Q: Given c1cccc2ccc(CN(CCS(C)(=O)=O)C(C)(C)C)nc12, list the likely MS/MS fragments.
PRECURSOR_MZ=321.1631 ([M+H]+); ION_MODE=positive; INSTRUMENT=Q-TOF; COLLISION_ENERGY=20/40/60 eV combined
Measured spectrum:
# Abundant, over 30%
142.0659 [C10H8N+] 265.1011 [C13H17N2O2S+]
# Less abundant, 5 to 30%
115.0549 116.0501 130.0657 [C9H8N+] 140.0503 [C10H6N+] 267.0986 321.1638 [C17H25N2O2S+]
